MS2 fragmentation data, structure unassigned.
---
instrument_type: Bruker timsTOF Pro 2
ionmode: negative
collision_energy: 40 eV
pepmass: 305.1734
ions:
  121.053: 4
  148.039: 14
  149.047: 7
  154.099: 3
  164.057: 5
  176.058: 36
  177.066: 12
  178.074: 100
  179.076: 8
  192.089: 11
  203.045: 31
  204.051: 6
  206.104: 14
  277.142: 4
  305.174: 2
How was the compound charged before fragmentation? [M-H]-
MolecularFormula: C14H22N6O2
Predicted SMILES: CCN(CC(=O)NC(C)(C)C)c1nc2c(cnn2C)c(=O)[nH]1
